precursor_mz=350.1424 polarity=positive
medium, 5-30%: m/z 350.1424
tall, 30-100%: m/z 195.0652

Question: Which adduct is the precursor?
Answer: [M+H]+
Question: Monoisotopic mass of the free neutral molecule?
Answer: 349.1348
Question: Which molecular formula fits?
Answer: C18H23NO4S
Question: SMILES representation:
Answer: COc1cc(C(=O)NCC(C)(C)c2ccsc2)cc(OC)c1OC
Question: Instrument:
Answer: Orbitrap ID-X
Question: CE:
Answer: NCE 20
